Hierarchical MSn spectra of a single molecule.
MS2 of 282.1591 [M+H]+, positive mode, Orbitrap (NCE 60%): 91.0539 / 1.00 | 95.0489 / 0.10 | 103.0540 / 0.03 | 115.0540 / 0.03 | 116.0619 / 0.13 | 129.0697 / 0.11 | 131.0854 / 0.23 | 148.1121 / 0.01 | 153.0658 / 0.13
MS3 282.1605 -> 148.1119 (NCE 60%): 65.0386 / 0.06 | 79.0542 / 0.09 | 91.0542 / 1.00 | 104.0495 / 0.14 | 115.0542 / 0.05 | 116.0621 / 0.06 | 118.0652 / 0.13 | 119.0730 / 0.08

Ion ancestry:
C17H20N3O+ -(C7H6N2O)-> C10H14N+
FORMULA: C17H19N3O
SMILES: O=C(NC(c1ccccc1)C1CC1)c1cc(C2CC2)[nH]n1
